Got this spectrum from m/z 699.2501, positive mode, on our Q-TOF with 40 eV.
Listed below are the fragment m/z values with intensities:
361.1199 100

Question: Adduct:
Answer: [2M+Na]+
Question: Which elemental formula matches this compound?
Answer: C16H22N2O4S
